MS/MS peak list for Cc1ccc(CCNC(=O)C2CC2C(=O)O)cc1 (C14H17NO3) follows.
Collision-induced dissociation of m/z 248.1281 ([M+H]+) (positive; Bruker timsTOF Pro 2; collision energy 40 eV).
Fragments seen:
**intense (above 30% of base peak)** 91.055 [C7H7+]; 117.071 [C9H9+]; 119.086 [C9H11+]
**moderate (5-30%)** 103.054 [C8H7+]; 104.063 [C8H8+]; 113.024 [C5H5O3+]
**faint (below 5%)** 77.039 [C6H5+]; 93.070 [C7H9+]
Ion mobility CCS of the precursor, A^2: 159.1
